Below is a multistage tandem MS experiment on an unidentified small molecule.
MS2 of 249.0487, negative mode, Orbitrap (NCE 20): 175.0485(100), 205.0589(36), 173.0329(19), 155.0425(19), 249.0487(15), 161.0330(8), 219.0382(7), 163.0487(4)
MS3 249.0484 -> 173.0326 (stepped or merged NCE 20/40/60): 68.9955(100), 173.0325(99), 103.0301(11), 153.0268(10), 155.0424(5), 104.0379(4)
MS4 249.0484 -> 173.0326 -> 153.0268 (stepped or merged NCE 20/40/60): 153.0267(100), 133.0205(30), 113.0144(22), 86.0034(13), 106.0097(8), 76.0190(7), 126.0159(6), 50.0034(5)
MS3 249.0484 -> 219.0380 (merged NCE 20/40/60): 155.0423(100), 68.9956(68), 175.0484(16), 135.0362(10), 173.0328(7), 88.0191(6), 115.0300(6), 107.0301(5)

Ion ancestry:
C9H8F3N2O3- -(C2H4O3)-> C7H4F3N2- -(FH)-> C7H3F2N2-
C9H8F3N2O3- -(CH2O)-> C8H6F3N2O2-
Adduct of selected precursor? [M-H]-. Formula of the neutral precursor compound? C9H9F3N2O3. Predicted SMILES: O=C(O)Cn1nc(C(F)(F)F)c2c1CCOC2.
